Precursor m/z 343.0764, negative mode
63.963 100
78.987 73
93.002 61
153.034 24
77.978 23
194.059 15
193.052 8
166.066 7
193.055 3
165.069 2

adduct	[M-H]-
formula	C17H16N2O4S
precursor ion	C17H15N2O4S-
fragments	194.059 C13H8NO-, 166.066 C12H8N-, 93.002 C2H5O2S-, 78.987 CH3O2S-, 77.978 CH2O2S-, 63.963 O2S-
name	N-(2-methanesulfonylethyl)-3-phenyl-2,1-benzoxazole-5-carboxamide
smiles	c12cc(C(=O)NCCS(C)(=O)=O)ccc1noc2-c1ccccc1
instrument	Bruker timsTOF Pro 2
collision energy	60 eV
ccs	184.7
